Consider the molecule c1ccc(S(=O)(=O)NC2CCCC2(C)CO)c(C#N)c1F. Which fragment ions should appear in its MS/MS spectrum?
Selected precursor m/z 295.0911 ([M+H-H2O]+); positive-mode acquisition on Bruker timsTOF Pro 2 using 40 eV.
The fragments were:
67.055 / 26; 77.039 / 6; 91.055 / 7; 93.070 / 18; 95.086 / 100; 100.019 / 5; 110.097 / 8; 120.025 / 35; 138.036 / 5; 148.031 / 24; 183.987 / 16; 201.013 / 11
Collision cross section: 159.2
